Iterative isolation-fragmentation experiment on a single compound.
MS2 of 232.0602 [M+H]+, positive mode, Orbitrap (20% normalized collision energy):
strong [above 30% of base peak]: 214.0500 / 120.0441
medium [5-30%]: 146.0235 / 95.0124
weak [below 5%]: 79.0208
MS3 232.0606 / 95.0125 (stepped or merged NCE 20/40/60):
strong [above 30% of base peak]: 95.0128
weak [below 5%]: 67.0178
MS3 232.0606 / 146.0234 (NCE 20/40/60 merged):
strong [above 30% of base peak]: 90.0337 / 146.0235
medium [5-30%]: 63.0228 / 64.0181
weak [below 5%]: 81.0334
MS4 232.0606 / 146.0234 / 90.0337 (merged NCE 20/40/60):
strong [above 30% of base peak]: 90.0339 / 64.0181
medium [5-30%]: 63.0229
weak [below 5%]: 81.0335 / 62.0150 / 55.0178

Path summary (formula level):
C12H10NO4+, minus C7H7NO2 gives C5H3O2+
C12H10NO4+, minus C4H6O2 gives C8H4NO2+, minus C2O2 gives C6H4N+
Molecular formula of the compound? C12H9NO4. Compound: 2-(furan-2-amido)benzoic acid. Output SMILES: O=C(Nc1ccccc1C(=O)O)c1ccco1.
